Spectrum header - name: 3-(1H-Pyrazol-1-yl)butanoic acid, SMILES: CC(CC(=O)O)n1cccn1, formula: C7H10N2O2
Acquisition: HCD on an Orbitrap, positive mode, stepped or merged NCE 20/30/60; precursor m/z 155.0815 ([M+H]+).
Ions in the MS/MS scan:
# low abundance (below 5%)
95.0600
# less abundant (5-30%)
41.0384 42.0337 43.0177 45.0333 87.0437 155.0814
# abundant (above 30% of base peak)
69.0332 69.0443 137.0709
